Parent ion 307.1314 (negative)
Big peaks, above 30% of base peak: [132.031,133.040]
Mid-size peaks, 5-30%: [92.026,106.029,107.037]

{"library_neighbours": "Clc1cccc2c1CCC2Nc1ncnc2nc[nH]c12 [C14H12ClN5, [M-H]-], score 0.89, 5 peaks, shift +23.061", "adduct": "[M-H]-", "formula": "C16H16N6O", "precursor_ion": "C16H15N6O-", "fragments": "132.031 C5H2N5-", "smiles": "O=C(Nc1cccc(CNc2ncnc3[nH]ncc23)c1)C1CC1", "instrument": "Bruker timsTOF Pro 2", "collision_energy": "60 eV", "ccs": "175.6"}
